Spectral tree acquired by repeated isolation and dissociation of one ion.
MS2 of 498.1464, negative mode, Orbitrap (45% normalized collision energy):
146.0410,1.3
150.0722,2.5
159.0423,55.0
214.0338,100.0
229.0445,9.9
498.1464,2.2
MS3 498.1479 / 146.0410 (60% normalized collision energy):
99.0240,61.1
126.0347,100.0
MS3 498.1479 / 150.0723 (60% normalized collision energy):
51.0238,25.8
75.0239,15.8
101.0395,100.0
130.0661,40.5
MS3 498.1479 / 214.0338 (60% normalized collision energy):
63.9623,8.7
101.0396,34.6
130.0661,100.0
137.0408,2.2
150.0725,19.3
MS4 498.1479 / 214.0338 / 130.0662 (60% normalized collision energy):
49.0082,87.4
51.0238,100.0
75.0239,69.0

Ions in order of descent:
C23H24F4N3O3S-, minus C14H15F3N2O3S gives C9H9FN-
C23H24F4N3O3S-, minus C14H15F3N2O gives C9H9FNO2S-, minus FHO2S gives C9H8N-
adduct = [M-H]-
formula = C23H25F4N3O3S
smiles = O=C(C(Cc1cccc(C(F)(F)F)c1)NS(=O)(=O)c1cc(F)c2c(c1)CCNC2)N1CCCC1
name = PFI-2
